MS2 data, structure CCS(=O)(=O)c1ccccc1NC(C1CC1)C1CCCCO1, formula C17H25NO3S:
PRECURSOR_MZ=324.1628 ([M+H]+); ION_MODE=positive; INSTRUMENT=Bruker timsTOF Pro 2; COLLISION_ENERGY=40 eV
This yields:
67.055 ... 11 (C5H7+)
69.071 ... 10 (C5H9+)
77.039 ... 10 (C6H5+)
79.055 ... 27 (C6H7+)
81.071 ... 7 (C6H9+)
83.050 ... 22 (C5H7O+)
85.066 ... 46 (C5H9O+)
91.055 ... 5 (C7H7+)
93.070 ... 34 (C7H9+)
95.086 ... 24 (C7H11+)
97.065 ... 42 (C6H9O+)
111.081 ... 21 (C7H11O+)
121.102 ... 15 (C9H13+)
139.112 ... 100 (C9H15O+)
152.019 ... 3 (C7H6NOS+)
198.059 ... 8 (C9H12NO2S+)
Ion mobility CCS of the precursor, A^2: 172.5
